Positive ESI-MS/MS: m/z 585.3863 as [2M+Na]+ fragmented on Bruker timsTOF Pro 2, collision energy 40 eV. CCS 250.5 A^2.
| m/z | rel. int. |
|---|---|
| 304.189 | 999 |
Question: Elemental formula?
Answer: C16H27NO3
Question: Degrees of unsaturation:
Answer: 4
